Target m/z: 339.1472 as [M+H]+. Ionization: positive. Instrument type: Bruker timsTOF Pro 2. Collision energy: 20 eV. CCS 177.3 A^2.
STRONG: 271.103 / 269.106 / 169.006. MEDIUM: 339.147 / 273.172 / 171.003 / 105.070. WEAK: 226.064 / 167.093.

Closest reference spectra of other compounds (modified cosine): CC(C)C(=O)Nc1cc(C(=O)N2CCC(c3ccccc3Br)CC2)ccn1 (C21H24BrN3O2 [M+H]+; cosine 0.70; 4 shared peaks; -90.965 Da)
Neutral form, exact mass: 338.1397
So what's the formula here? C17H23ClN2O3
Key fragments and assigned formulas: 269.106 C13H18ClN2O2+, 169.006 C8H6ClO2+
Please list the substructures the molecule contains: amide, methoxy, benzene ring, aryl chloride
Write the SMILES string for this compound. COc1cc(C(=O)N2CCCN(C(=O)C(C)C)CC2)ccc1Cl
